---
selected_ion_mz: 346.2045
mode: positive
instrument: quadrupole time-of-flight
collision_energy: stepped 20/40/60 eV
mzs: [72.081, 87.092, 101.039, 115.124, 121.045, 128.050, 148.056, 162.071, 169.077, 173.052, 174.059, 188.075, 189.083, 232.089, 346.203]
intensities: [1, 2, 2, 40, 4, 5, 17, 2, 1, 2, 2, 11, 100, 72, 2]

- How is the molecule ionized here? [M+H]+
- Neutral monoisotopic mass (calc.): 345.1965
- Determine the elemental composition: C18H24FN5O
- Fragment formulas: 232.089 C12H11FN3O+, 189.083 C11H10FN2+, 188.075 C11H9FN2+, 115.124 C6H15N2+
- Annotated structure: CN1CCCN(C(=O)NC(c2ccccc2F)c2nccn2C)CC1
- What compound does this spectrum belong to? N-[(2-fluorophenyl)(1-methyl-1H-imidazol-2-yl)methyl]-4-methyl-1,4-diazepane-1-carboxamide
